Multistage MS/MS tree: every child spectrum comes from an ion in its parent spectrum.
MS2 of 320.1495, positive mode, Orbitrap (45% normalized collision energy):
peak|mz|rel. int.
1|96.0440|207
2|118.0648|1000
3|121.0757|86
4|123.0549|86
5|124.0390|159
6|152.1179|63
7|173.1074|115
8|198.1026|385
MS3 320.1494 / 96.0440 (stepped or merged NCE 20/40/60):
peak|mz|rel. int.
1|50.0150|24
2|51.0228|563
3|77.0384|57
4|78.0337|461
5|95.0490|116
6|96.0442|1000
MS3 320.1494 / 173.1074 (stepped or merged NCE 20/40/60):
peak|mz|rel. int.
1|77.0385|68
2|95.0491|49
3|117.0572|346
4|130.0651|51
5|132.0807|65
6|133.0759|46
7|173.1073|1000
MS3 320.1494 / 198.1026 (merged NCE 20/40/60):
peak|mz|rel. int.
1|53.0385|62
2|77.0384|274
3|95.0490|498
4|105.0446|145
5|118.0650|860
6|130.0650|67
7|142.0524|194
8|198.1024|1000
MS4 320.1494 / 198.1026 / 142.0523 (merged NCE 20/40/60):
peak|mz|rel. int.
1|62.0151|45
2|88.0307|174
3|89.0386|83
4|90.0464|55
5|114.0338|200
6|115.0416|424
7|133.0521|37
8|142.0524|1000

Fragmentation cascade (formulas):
C18H18N5O+, minus C7H5N3O gives C11H13N2+
C18H18N5O+, minus C6H6N2O gives C12H12N3+
{"adduct": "[M+H]+", "formula": "C18H17N5O", "smiles": "Cc1nn(-c2ccccc2)c(C)c1C=NNC(=O)c1ccccn1", "name": "N'-[(E)-(3,5-dimethyl-1-phenyl-1H-pyrazol-4-yl)methylidene]pyridine-2-carbohydrazide"}
